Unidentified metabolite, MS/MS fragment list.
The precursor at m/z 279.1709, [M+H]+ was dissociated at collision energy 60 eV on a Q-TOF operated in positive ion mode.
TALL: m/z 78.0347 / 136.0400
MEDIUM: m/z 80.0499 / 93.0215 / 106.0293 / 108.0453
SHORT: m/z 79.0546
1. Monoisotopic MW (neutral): 278.1630
2. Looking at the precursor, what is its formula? C15H23N2O3+
3. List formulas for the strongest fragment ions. 136.0400 C7H6NO2+, 108.0453 C6H6NO+, 106.0293 C6H4NO+, 93.0215 C5H3NO+, 80.0499 C5H6N+, 78.0347 C5H4N+
4. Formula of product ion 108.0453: C6H6NO+
5. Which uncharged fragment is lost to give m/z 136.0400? C8H17NO
6. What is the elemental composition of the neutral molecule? C15H22N2O3
7. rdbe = 6
8. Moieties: amide, methoxy, pyridine
9. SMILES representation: CCC(NC(=O)c1cccnc1OC)C1CCOCC1
